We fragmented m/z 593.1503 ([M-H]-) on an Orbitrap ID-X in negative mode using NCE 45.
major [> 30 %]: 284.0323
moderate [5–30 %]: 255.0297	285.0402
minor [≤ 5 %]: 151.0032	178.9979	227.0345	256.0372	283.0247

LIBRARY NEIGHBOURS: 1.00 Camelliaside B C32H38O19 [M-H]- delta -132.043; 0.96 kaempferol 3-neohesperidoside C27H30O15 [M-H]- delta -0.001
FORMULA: C27H30O15
CLASS: Phenylpropanoids and polyketides > Flavonoids
NP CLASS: Shikimates and Phenylpropanoids; Flavonoids
SMILES: CC1OC(Oc2c(-c3ccc(O)cc3)oc3cc(O)cc(O)c3c2=O)C(OC2OC(CO)C(O)C(O)C2O)C(O)C1O
NAME: Kaempferol-3-O-glucosyl(1-2)rhamnoside
MAIN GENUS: Ginkgo
